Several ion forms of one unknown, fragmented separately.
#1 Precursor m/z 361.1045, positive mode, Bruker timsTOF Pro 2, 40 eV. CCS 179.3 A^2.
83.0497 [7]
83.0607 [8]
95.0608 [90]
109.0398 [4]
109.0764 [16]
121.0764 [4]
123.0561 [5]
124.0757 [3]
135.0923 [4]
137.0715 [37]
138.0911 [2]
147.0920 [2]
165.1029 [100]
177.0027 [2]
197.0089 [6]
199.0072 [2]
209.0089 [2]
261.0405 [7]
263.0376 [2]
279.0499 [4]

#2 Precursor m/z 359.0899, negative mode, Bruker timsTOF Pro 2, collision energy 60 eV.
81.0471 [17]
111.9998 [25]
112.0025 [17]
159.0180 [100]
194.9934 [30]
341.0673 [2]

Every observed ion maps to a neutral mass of 360.0972 from 361.1045 as [M+H]+, 360.0972 from 359.0899 as [M-H]-.
- Assigned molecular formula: C15H16ClF3N4O
- Assign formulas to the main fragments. from the [M-H]- precursor, 194.9934 C6H3ClF3N2-, 159.0180 C6H2F3N2-
- Assigned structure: Cn1cc(C2OCCCC2Nc2ncc(C(F)(F)F)cc2Cl)cn1
